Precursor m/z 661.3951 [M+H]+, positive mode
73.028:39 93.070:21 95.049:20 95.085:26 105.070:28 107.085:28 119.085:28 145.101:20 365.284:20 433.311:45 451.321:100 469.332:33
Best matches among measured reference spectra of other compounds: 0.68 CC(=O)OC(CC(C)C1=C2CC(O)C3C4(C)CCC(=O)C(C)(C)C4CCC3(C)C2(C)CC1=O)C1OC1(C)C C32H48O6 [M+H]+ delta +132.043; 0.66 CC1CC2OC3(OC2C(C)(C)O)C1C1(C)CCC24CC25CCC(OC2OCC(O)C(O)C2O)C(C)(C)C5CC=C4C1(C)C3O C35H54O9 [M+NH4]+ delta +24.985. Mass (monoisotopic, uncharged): 660.3873. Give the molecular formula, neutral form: C37H56O10. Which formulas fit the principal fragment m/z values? 469.332 C30H45O4+, 451.321 C30H43O3+, 433.311 C30H41O2+, 119.085 C9H11+, 107.085 C8H11+, 105.070 C8H9+, 95.085 C7H11+, 73.028 C3H5O2+. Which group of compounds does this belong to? Lipids and lipid-like molecules > Steroids and steroid derivatives > Cycloartanols and derivatives. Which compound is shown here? 26-Deoxyactein. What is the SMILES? CC(=O)OC1CC23CC24CCC(OC2OCC(O)C(O)C2O)C(C)(C)C4CCC3C2(C)CC3OC4(CC(C)C3C12C)OCC1(C)OC14. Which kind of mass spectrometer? Orbitrap ID-X, MSn scans merged into one pseudo-MS2. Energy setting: stepped or merged NCE 15/20/40/60.
